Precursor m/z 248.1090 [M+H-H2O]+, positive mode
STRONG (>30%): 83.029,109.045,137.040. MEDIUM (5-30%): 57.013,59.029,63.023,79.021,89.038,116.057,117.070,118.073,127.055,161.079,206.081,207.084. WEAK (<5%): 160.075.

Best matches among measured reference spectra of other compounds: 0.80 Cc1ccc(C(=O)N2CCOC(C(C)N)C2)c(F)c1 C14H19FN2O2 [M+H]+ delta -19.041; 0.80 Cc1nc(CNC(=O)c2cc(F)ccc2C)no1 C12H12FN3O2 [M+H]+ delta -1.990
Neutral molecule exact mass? 265.1114
Proposed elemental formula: C14H16FNO3
Main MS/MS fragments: 137.040 C8H6FO+, 109.045 C7H6F+, 63.023 C5H3+
Which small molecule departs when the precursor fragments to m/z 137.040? C6H9NO
Proposed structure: Cc1cc(C(=O)N2CCCC(C(=O)O)C2)ccc1F
Instrument: Orbitrap ID-X, MSn scans merged into one pseudo-MS2
Energy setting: NCE 20/30/40/60 merged
